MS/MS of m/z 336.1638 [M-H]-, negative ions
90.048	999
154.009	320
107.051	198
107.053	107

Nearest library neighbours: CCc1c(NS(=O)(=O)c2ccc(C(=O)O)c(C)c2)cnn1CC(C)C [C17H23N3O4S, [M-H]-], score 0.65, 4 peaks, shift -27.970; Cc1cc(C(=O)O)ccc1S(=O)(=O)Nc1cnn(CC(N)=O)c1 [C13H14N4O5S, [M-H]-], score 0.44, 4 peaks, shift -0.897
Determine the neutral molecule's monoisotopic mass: 337.1712
Proposed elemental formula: C18H27NO3S
MS2 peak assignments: 154.009 C7H6O2S-, 107.051 C7H7O-, 90.048 C7H6-
Structure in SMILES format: CCS(=O)(=O)c1ccc(CC(=O)NC2C(C)CCCC2C)cc1
What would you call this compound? N-(2,6-dimethylcyclohexyl)-2-[4-(ethanesulfonyl)phenyl]acetamide
Instrument: Bruker timsTOF Pro 2
Which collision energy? 60 eV
Collision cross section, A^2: 193.1
